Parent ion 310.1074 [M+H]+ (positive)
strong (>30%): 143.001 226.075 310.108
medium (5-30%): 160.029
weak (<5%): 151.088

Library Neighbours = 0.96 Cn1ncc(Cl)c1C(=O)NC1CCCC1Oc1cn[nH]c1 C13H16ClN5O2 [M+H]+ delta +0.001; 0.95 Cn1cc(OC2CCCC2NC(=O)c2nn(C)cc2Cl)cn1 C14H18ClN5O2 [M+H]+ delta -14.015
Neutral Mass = 309.0993
Formula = C13H16ClN5O2
Rdbe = 8
Smiles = n1cc(OC2CCCC2NC(=O)c2nn(C)cc2Cl)c[nH]1
Instrument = Bruker timsTOF Pro 2
Collision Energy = 20 eV
Ccs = 169.9
